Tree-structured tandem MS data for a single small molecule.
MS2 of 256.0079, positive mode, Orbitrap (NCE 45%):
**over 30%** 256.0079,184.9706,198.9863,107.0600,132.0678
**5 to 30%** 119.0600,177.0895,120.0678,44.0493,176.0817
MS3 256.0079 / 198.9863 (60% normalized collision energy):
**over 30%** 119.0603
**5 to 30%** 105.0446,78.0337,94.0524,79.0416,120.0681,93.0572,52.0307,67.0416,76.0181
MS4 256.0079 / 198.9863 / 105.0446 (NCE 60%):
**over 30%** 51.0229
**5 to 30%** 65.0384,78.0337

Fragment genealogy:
C9H11BrN3O+, minus C2H3NO gives C7H8BrN2+, minus CH3Br gives C6H5N2+
1. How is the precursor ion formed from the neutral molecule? [M+H]+
2. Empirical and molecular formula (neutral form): C9H10BrN3O
3. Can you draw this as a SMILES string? O=C1CN(c2cncc(Br)c2)CCN1
